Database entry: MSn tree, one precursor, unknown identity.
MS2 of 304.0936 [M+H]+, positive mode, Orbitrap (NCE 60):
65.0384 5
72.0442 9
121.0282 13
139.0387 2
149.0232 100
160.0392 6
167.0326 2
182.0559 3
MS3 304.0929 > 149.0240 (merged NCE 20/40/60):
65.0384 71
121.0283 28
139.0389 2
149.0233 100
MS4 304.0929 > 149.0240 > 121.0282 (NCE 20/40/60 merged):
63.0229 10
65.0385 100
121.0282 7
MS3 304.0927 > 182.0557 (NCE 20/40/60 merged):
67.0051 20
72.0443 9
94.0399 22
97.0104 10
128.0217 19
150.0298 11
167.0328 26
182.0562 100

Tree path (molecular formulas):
C14H14N3O5+ -(C6H9N3O2)-> C8H5O3+ -(CO)-> C7H5O2+
C14H14N3O5+ -(C7H6O2)-> C7H8N3O3+
Identify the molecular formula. C14H13N3O5
SMILES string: COc1ncc(NC(=O)c2ccc3c(c2)OCO3)c(OC)n1
